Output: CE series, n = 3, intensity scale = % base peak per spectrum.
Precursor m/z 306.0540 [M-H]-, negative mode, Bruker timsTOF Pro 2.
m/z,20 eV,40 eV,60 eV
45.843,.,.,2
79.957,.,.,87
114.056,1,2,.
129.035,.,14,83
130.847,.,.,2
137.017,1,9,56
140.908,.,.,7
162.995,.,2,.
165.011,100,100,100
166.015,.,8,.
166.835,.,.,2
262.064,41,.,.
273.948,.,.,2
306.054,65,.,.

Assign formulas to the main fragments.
262.064 C14H13ClNO2-, 165.011 C9H6ClO-, 137.017 C8H6Cl-, 129.035 C9H5O-
Molecular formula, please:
C15H14ClNO4
Structure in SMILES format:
C1(C(=O)N2CCC(C(=O)O)C2)=Cc2cc(Cl)ccc2OC1
